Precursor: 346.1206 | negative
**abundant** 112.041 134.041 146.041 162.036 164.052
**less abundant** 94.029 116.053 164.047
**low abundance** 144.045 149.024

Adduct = [M-H]-
Neutral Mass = 347.1281
Candidate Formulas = C17H18FN3O4 (-0.7 ppm), C11H26ClN3O5S (-0.8 ppm), C12H27ClNO6P (+4.1 ppm), C10H23F2N5O2S2 (+5.1 ppm), C9H23ClFN7O2S (-8.0 ppm); 78 CHNOPSFCl formulas within 10 ppm
Formula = C17H18FN3O4
Fragments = 164.052 C9H7FNO-; 162.036 C9H5FNO-; 146.041 C9H5FN-; 144.045 C9H6NO-; 134.041 C8H5FN-; 112.041 C5H6NO2-; 94.029 C5H4NO-
Rdbe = 10
Smiles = O=C1CC(C(=O)NCCN2C(=O)CCCC2=O)c2ccc(F)cc2N1
Instrument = Bruker timsTOF Pro 2
Collision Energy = 60 eV
Ccs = 182.9
